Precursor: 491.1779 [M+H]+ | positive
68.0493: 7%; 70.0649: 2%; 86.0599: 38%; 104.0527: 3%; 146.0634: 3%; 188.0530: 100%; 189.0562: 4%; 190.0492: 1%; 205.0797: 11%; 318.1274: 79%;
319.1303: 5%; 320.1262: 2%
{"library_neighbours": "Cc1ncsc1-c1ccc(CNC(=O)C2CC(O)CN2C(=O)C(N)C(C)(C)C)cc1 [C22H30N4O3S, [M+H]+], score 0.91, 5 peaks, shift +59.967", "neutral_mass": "490.1708", "formula": "C23H30N4O4S2", "fragments": "318.1274 C16H20N3O2S+, 205.0797 C11H13N2S+, 188.0530 C11H10NS+, 86.0599 C4H8NO+, 68.0493 C4H6N+", "groups": "amide; alcohol; thiol; benzene ring; pyrrolidine; thiazole", "smiles": "CC(=O)NC(C(=O)N1CC(O)CC1C(=O)NCc1ccc(-c2scnc2C)cc1)C(C)(C)S", "instrument": "Orbitrap ID-X", "collision_energy": "stepped or merged NCE 15/20/60"}
